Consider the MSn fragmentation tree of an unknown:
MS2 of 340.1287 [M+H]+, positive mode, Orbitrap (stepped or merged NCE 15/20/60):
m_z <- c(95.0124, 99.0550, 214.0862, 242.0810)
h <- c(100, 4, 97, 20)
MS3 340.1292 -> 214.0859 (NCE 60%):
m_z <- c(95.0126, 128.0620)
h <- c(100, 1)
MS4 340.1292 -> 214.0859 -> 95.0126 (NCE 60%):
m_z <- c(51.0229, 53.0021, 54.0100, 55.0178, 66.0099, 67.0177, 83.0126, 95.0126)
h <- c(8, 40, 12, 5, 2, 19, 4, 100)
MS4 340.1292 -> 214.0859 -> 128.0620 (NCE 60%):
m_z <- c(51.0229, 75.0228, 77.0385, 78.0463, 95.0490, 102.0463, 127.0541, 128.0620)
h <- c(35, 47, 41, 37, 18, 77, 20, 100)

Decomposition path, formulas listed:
C18H18N3O4+ -(C5H6N2O2)-> C13H12NO2+ -(C8H9N)-> C5H3O2+
Deduce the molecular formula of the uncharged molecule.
C18H17N3O4
Give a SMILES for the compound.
Cc1cc(NC(=O)C(Cc2ccccc2)NC(=O)c2ccco2)no1
